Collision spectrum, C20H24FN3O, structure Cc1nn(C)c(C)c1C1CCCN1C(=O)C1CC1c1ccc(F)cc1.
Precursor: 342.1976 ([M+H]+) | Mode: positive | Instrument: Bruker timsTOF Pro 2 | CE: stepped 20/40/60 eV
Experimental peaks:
- +++ >30%: 70.065 [C4H8N+], 135.061 [C9H8F+], 145.045 [C10H6F+], 163.056 [C10H8FO+], 342.198 [C20H25FN3O+]
- ++ 5-30%: 109.045 [C7H6F+], 111.092 [C6H11N2+], 115.055 [C9H7+], 125.039 [C10H5+], 133.045 [C9H6F+], 163.123 [C10H15N2+], 173.052, 232.114 [C14H15FNO+]
- + <5%: 123.092 [C7H11N2+], 147.092 [C9H11N2+], 180.150 [C10H18N3+]
